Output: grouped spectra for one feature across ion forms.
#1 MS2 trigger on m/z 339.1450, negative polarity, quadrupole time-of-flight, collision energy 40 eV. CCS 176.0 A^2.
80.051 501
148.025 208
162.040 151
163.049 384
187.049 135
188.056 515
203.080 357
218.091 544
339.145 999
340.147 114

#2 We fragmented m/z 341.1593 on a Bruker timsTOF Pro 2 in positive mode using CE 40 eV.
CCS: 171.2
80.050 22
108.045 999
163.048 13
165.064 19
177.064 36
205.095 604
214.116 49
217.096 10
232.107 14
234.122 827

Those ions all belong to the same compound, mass 340.1523 from 339.1450 as [M-H]-, 340.1520 from 341.1593 as [M+H]+.
Q: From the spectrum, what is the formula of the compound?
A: C16H19F3N4O
Q: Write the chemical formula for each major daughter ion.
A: from the [M-H]- precursor, 218.091 C9H11F3N3-; 203.080 C9H10F3N2-; 188.056 C8H7F3N2-; 163.049 C6H6F3N2-; 80.051 C5H6N-
Q: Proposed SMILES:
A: Cc1[nH]ccc1C(=O)N1CCCC(c2nc(C(F)(F)F)cn2C)C1
